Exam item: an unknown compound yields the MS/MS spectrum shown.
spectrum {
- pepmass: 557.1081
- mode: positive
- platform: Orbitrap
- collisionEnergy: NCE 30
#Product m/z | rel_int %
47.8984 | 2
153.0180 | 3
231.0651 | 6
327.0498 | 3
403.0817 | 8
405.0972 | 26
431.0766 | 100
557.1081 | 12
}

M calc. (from [M+H]+): 557.1081 - 1.0073 = 556.1008 Da
Within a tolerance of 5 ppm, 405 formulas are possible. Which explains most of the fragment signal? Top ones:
C22H22ClFN4O10 0.0 ppm, 99%
C25H17N8O6P -0.1 ppm, 99%
C26H17ClN8O5 -0.4 ppm, 99%
C26H16F4N4O6 +0.4 ppm, 99%
C30H20O11 +0.5 ppm, 99%
Rather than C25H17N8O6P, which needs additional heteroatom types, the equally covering C30H20O11 is selected (+0.5 ppm, RDBE 21).
Major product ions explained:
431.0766 C24H15O8+, loss of C6H6O3
405.0972 C23H17O7+, loss of C7H4O4
403.0817 C23H15O7+, loss of C7H6O4
327.0498 C17H11O7+, loss of C13H10O4
231.0651 C13H11O4+, loss of C17H10O7
Which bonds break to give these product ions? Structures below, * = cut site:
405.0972 *C(c1ccc(O)c(O)c1)C(*)c1c(O)cc(O)c2c(=O)cc(-c3ccc(O)cc3)oc12
403.0817 *C(c1ccc(O)c(O)c1)C(*)c1c(O)cc(O)c2c(=O)cc(-c3ccc(O)cc3)oc12
Occurs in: Garcinia nervosa
Identification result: 3'-Hydroxy-Volkensiflavon (C30H20O11) with SMILES O=C1c2c(O)cc(O)cc2OC(c2ccc(O)c(O)c2)C1c1c(O)cc(O)c2c(=O)cc(-c3ccc(O)cc3)oc12.
